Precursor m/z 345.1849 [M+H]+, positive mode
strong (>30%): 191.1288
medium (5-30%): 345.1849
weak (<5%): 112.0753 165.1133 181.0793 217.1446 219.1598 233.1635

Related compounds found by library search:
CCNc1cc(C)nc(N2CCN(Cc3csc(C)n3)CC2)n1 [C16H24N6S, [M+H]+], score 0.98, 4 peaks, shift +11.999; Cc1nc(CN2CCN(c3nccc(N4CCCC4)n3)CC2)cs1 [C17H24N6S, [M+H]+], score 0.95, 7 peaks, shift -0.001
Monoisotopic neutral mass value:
344.1783
Formula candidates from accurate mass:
C17H24N6S (-2.0 ppm), C14H30FO6P (+3.5 ppm), C11H29ClN6O2S (+4.4 ppm); 24 CHNOPSFCl formulas within 5 ppm
Molecular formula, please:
C17H24N6S
Suggested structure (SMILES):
CC(C)(C)c1nc2c(c(N3CCN(c4cnsn4)CC3)n1)CCC2
Which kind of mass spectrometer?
Orbitrap ID-X
Collision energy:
NCE 30
